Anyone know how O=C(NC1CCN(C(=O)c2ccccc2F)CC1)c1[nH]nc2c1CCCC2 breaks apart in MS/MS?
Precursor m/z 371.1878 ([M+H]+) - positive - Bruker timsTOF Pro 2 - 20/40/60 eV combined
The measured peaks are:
LARGE (> 30 %): 123.025 [C7H4FO+] 149.072 206.099 [C12H13FNO+] 371.190 [C20H24FN4O2+]
MEDIUM (5–30 %): 95.030 [C6H4F+]
SMALL (≤ 5 %): 152.052 [C8H7FNO+]
Collision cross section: 186.7
